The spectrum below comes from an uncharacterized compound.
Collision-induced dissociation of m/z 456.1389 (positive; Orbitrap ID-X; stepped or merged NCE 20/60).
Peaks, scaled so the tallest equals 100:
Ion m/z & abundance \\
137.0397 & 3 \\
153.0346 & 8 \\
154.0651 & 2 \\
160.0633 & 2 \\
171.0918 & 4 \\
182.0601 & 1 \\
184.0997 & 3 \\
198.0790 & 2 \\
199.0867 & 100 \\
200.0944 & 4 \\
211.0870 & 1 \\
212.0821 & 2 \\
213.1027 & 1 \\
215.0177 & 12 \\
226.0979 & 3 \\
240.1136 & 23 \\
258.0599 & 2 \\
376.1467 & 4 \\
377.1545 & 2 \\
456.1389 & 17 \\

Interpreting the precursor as [M+H]+ gives M = 456.1389 - 1.0073, i.e. 455.1316 Da.
139 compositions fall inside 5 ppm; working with C23H22FN3O4S (+0.3 ppm; RDBE 14).
Main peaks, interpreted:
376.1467 C22H22N3OS+, loss of CHFO3
240.1136 C14H14N3O+, loss of C9H9FO3S
226.0979 C13H12N3O+, loss of C10H11FO3S
215.0177 C9H8FO3S+, loss of C14H15N3O
199.0867 C12H11N2O+, loss of C11H12FNO3S
171.0918 C11H11N2+, loss of C12H12FNO4S
137.0397 C8H6FO+, loss of C15H17N3O3S
Class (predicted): Organoheterocyclic compounds / Benzoxazepines
Formula C23H22FN3O4S - structure c1(C)c(C(=O)N2CCOc3ccc(-c4ccc(N)nc4)cc3C2)ccc(S(C)(=O)=O)c1F.
